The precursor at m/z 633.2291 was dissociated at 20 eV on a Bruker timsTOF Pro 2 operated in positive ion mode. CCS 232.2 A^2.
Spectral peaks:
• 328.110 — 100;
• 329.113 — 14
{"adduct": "[2M+Na]+", "formula": "C15H19N3O2S"}
